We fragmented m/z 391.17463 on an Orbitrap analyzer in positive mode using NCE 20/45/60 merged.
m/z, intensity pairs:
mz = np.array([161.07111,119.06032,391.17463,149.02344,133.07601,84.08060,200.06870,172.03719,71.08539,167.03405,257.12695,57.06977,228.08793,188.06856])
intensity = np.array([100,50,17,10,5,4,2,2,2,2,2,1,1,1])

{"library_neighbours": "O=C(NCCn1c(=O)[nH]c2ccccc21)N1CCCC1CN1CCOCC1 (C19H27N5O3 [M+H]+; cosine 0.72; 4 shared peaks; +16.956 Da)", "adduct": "[M+H]+", "formula": "C20H21F3N4O", "rdbe": "11", "smiles": "c1cccc2c1[nH]c(=O)n2CCN1CCN(c2cccc(C(F)(F)F)c2)CC1", "name": "Flibanserin"}
